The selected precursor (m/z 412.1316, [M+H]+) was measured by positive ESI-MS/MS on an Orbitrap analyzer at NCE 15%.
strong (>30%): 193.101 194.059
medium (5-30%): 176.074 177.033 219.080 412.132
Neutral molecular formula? C16H21F4N3O3S
State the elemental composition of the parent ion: C16H22F4N3O3S+
What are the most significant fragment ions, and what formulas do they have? 194.059 C8H8F4N+, 193.101 C7H17N2O2S+, 176.074 C7H14NO2S+
Substructure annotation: sulfonamide; urea; benzene ring; piperidine; trifluoromethyl; aryl fluoride
Output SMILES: CCS(=O)(=O)N1CCC(NC(=O)NCc2ccc(F)cc2C(F)(F)F)CC1
